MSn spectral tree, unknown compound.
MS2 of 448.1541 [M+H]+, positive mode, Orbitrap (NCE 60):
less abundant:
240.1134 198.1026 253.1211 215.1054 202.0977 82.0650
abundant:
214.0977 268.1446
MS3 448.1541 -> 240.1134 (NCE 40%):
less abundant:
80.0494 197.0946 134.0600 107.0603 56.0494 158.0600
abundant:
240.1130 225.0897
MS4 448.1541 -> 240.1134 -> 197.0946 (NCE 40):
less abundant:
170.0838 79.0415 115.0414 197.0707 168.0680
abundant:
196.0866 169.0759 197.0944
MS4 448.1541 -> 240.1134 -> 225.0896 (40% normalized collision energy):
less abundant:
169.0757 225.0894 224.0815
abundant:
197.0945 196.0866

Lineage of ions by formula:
C24H23ClN5O2+ -(C10H9ClN2O)-> C14H14N3O+ -(C2H3O)-> C12H11N3+
C24H23ClN5O2+ -(C10H9ClN2O)-> C14H14N3O+ -(CH3)-> C13H11N3O+
Proposed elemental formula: C24H22ClN5O2. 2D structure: c1(OC)ccc(-c2cc(N3CCC(C(=O)Nc4cc(Cl)ccc4C#N)CC3)ncn2)cc1.
